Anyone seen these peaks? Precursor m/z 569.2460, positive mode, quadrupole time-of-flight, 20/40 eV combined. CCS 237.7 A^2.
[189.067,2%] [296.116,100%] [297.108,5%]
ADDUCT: [2M+Na]+
FORMULA: C15H16FN3O
SMILES: Cn1cc(C2CC2C(=O)NCc2ccccc2F)cn1
